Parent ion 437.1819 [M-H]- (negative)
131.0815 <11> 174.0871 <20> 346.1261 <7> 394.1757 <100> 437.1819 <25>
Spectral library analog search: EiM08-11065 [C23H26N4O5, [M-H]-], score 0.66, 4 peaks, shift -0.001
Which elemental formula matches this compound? C23H26N4O5
Note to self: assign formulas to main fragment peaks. 394.1757 C22H24N3O4-, 346.1261 C16H18N4O5-, 174.0871 C6H12N3O3-, 131.0815 C5H11N2O2-
Note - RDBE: 13
Name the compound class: Carboxylic acids and derivatives / Amino acids, peptides, and analogues
Candidate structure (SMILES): NC(=O)NCCCC(NC(=O)Cn1ccc2ccc(OCc3ccccc3)cc21)C(=O)O
What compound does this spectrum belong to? EiM08-12174
MS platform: Orbitrap ID-X
Collision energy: NCE 20%
